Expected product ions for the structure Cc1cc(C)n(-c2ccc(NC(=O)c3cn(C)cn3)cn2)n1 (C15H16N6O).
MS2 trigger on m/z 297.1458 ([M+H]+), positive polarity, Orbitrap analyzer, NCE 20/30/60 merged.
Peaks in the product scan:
strong (above 30% of base peak) at m/z 297.1461 [C15H17N6O+] 127.0499.
medium (5-30%) at m/z 215.0930 [C11H11N4O+] 174.0664 172.0633 109.0394 [C5H5N2O+] 83.0601 [C4H7N2+].
weak (below 5%) at m/z 171.0556 137.0346 129.1019 105.0446 [C6H5N2+] 81.0446 [C4H5N2+] 42.0338.
